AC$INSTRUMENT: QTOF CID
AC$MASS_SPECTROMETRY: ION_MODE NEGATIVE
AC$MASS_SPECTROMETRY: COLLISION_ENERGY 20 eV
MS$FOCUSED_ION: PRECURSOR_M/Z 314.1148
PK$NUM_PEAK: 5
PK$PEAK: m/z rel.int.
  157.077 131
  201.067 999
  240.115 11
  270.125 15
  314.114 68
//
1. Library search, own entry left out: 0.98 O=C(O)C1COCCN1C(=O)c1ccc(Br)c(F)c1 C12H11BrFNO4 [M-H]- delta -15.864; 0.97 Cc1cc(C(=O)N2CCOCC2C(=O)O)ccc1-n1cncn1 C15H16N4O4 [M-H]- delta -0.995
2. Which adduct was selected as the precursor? [M-H]-
3. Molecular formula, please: C16H17N3O4
4. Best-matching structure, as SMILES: Cc1cnn(-c2ccc(C(=O)N3CCOCC3C(=O)O)cc2)c1
